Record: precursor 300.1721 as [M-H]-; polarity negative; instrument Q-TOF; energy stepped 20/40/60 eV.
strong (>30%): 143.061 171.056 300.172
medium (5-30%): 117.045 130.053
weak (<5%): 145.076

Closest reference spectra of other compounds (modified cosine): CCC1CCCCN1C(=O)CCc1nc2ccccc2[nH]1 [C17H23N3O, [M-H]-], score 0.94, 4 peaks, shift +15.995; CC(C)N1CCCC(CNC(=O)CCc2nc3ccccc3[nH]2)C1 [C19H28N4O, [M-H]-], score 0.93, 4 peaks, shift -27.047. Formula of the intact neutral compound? C17H23N3O2. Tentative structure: O=C(CCc1nc2ccccc2[nH]1)N1CCCCCC1CO. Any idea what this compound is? 3-(1H-1,3-benzodiazol-2-yl)-1-[2-(hydroxymethyl)azepan-1-yl]propan-1-one.
